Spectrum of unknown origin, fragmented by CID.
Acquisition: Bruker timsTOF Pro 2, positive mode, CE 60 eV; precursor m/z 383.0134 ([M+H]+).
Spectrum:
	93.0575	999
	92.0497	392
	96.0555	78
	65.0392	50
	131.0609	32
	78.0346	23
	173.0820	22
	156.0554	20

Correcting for [M+H]+, the parent compound comes out at 383.0134 - 1.0073 = 382.0061 Da.
Accurate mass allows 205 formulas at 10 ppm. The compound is C15H12Cl2N4O2S (+0.8 ppm, 11 rings plus double bonds).
Fragments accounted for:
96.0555 C4H6N3+, loss of C11H7Cl2NO2S
93.0575 C6H7N+, loss of C9H6Cl2N3O2S
92.0497 C6H6N+, loss of C9H7Cl2N3O2S
Structural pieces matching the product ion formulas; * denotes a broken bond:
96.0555 *Cn1ccc(N*)n1
93.0575 *Cc1ccccn1
92.0497 *Cc1ccccn1
The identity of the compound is O=S(=O)(Nc1ccn(Cc2ccccn2)n1)c1cc(Cl)cc(Cl)c1, formula C15H12Cl2N4O2S.
